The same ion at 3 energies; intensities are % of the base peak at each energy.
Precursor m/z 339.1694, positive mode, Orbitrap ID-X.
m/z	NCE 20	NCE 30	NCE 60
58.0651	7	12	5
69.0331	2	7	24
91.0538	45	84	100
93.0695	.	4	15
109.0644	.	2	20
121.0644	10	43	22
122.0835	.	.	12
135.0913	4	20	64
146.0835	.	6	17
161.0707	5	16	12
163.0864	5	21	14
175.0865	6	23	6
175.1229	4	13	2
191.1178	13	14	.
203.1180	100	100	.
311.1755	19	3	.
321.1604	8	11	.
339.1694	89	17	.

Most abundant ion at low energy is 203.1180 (C12H15N2O+); at high energy it is 91.0538 (C7H7+).
Ion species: [M+H]+. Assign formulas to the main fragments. 321.1604 C20H21N2O2+, 311.1755 C19H23N2O2+, 203.1180 C12H15N2O+, 191.1178 C11H15N2O+, 175.1229 C11H15N2+, 175.0865 C10H11N2O+, 163.0864 C9H11N2O+, 161.0707 C9H9N2O+. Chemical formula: C20H22N2O3. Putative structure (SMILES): Cc1cccc(OCC(=O)Nc2cccc(NC(=O)C3CC3)c2C)c1.
